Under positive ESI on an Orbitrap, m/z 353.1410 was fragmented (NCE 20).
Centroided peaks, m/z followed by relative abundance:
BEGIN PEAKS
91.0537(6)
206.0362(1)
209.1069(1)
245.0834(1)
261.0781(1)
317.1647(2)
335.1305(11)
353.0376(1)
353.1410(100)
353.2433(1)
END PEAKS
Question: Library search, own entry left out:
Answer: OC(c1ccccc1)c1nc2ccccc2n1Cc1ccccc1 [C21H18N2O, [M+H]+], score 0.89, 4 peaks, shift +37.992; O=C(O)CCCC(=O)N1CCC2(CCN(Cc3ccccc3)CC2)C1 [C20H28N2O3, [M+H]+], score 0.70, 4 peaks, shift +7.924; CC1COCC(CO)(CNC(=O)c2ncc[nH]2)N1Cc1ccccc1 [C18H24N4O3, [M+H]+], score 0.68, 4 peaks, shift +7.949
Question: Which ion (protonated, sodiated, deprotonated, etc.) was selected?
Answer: [M+H]+
Question: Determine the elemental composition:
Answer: C21H21ClN2O
Question: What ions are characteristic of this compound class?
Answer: 91.0537 = benzyl/tropylium
Question: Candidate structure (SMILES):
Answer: OC1(c2cc3ccccc3nc2Cl)CCN(Cc2ccccc2)CC1
